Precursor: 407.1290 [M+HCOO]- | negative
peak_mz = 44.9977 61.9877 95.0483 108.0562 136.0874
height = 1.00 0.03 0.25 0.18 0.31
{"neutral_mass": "362.1310", "candidate_formulas": "C18H20ClFN4O (-0.5 ppm), C12H28Cl2N4O2S (-0.6 ppm), C16H24F2N2OS2 (+2.7 ppm); 52 CHNOPSFCl formulas within 5 ppm", "formula": "C18H20ClFN4O", "precursor_ion": "C19H21ClFN4O3-", "smiles": "Cc1nnc2n1CC(C(=O)NCC1(c3ccc(F)cc3Cl)CC1)CC2", "instrument": "Orbitrap ID-X", "collision_energy": "NCE 60%"}
